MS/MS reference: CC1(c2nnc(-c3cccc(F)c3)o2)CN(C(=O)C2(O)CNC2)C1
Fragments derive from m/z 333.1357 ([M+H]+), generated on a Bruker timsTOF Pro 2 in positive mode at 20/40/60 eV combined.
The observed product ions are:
[
> {205.0783, 100.0} = C11H10FN2O+
> {333.1365, 41.8} = C16H18FN4O3+
> {129.0668, 16.4} = C5H9N2O2+
> {177.0835, 15.1} = C10H10FN2+
> {262.0994, 12.4} = C13H13FN3O2+
> {304.1096, 12.2} = C15H15FN3O3+
> {162.0728, 11.2}
> {123.0251, 10.3}
]
Collision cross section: 184.5
